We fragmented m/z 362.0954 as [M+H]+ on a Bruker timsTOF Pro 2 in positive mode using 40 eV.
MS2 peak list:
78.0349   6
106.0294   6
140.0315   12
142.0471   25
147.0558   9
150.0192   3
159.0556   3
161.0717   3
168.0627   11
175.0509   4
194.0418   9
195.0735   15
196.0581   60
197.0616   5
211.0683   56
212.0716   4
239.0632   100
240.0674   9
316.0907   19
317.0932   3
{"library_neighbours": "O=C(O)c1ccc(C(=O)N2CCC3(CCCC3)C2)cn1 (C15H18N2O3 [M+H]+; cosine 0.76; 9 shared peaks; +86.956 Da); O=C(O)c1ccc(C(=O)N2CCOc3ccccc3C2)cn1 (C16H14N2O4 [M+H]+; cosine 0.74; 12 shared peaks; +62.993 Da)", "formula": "C17H13F2N3O4", "fragments": "316.0907 C16H12F2N3O2+, 239.0632 C11H9F2N2O2+, 211.0683 C10H9F2N2O+, 196.0581 C10H8F2NO+, 142.0471 C7H6F2N+", "neutral_losses": "CH2O2 (formic acid (or H2O + CO)) to 316.0907", "rdbe": "12", "smiles": "O=C(NC1CCN(c2c(F)cccc2F)C1=O)c1ccc(C(=O)O)nc1"}
